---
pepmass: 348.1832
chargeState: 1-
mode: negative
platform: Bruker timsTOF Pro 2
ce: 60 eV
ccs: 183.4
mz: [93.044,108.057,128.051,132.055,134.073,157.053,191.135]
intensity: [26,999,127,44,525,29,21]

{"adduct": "[M-H]-", "formula": "C20H23N5O", "smiles": "Cc1ccc(NC2CCN(C(=O)Cc3c[nH]c4ccccc34)CC2)nn1"}
